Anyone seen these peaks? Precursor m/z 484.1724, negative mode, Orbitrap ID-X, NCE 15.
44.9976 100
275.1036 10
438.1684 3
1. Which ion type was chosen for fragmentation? [M+HCOO]-
2. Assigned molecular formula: C23H25N3O6
3. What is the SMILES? COc1cccc(CNC(=O)Cn2nc(-c3cc(OC)c(OC)c(OC)c3)ccc2=O)c1
